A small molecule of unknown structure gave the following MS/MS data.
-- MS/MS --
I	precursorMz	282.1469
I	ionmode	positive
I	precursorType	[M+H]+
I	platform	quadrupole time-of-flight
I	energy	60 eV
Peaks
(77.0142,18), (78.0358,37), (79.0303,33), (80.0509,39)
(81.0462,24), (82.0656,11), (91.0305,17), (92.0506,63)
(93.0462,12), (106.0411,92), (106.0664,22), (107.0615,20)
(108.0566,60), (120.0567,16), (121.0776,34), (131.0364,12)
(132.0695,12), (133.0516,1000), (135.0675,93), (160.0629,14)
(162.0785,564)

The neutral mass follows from [M+H]+ as 282.1469 - 1.0073 = 281.1396 Da.
18 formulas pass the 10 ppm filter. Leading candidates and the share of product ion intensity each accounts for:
C11H16FN7O -1.5 ppm, 100%
C14H15N7 +2.6 ppm, 100%
C13H20ClN5 -3.9 ppm, 99%
C13H19N3O4 +7.4 ppm, 100%
C11H19N7S -9.4 ppm, 100%
Tie-break: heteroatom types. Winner C14H15N7 (+2.6 ppm, RDBE 11); runner-up C13H19N3O4 needs more element kinds.
Here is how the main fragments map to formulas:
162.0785 C7H8N5+, loss of C7H8N2
135.0675 C6H7N4+, loss of C8H9N3
133.0516 C6H5N4+, loss of C8H11N3
121.0776 C7H9N2+, loss of C7H7N5
92.0506 C6H6N+, loss of C8H10N6
79.0303 C4H3N2+, loss of C10H13N5
78.0358 C5H4N+, loss of C9H12N6
Cleavage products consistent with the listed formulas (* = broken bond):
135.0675 *c1ncnc2c1cnn2C
133.0516 *c1ncnc2c1cnn2C
Matched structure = 1-methyl-4-{2-methyl-5H,6H,7H,8H-pyrido[4,3-d]pyrimidin-6-yl}-1H-pyrazolo[3,4-d]pyrimidine, C14H15N7, Cc1ncc2c(n1)CCN(c1ncnc3c1cnn3C)C2
